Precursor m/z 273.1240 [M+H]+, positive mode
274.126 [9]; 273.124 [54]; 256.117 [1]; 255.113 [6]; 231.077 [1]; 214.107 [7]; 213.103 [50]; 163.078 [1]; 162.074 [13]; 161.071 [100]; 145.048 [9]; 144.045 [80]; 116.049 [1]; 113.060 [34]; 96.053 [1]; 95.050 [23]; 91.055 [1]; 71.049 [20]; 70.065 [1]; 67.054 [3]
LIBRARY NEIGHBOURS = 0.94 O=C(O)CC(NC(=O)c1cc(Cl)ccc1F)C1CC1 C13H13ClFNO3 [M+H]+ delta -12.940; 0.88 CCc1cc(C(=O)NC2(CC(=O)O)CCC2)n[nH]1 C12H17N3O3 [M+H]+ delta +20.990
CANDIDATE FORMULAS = C8H16N8OS (-0.2 ppm), C15H16N2O3 (+2.3 ppm), C12H20ClF3O (+4.6 ppm); 27 CHNOPSFCl formulas within 10 ppm
FORMULA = C15H16N2O3
PRECURSOR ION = C15H17N2O3+
SMILES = c1cc(C(=O)NC(CC(=O)O)C2CC2)ccc1CC#N
INSTRUMENT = Bruker timsTOF Pro 2
COLLISION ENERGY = 20 eV
CCS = 168.1
